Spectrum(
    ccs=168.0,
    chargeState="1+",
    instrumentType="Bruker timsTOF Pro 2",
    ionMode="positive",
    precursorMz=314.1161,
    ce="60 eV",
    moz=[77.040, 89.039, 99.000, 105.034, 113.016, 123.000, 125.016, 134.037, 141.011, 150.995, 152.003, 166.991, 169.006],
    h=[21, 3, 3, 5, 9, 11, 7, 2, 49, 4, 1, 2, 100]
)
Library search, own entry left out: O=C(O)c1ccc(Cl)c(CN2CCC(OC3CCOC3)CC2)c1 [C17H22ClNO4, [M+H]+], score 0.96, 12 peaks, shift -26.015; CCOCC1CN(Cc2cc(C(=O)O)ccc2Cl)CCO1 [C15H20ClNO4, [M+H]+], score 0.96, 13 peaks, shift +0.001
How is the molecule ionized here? [M+H]+
neutral_monoisotopic_mass: 313.1081
Neutral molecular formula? C15H20ClNO4
Annotate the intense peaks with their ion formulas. 169.006 C8H6ClO2+; 150.995 C8H4ClO+; 141.011 C7H6ClO+; 125.016 C7H6Cl+; 123.000 C7H4Cl+; 113.016 C6H6Cl+; 105.034 C7H5O+; 77.040 C6H5+
Can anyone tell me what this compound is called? 4-chloro-3-{[2-(methoxymethyl)-2-methylmorpholin-4-yl]methyl}benzoic acid
Best-matching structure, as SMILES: OC(=O)c1ccc(Cl)c(CN2CCOC(C)(COC)C2)c1
